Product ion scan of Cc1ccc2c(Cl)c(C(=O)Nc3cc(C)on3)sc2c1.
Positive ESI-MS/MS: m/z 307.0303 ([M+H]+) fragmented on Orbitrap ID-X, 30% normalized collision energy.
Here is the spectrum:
up to 5%	265.020 [C12H10ClN2OS+], 307.030 [C14H12ClN2O2S+]
5 to 30%	125.034 [C5H5N2O2+], 183.003 [C9H8ClS+]
over 30%	208.982 [C10H6ClOS+]
